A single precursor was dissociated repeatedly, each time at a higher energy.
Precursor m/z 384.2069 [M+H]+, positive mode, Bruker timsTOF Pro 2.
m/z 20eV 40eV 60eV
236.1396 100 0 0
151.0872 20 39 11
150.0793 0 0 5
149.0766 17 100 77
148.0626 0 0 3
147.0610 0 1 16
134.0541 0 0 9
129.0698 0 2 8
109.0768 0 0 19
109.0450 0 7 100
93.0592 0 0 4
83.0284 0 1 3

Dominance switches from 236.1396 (C12H18N3O2+) to 109.0450 (C7H6F+) across the collision energy range.
{"formula": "C22H26FN3O2", "smiles": "c1cc(NC(C)=O)ccc1NC(=O)CN(CC)C1CCCc2ccc(F)cc21"}
